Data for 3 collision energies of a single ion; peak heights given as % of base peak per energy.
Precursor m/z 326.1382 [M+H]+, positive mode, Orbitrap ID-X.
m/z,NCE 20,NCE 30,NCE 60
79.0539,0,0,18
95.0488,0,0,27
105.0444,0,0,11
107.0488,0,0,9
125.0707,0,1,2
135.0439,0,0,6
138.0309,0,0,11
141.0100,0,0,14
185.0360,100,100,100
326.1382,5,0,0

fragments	185.0360 C9H10ClO2+; 141.0100 C7H6ClO+
formula	C14H20ClN5O2
smiles	O(C)c1cc(CNc2nnnn2CCCC)cc(Cl)c1OC
name	1-butyl-N-(3-chloro-4,5-dimethoxybenzyl)-1H-tetrazol-5-amine
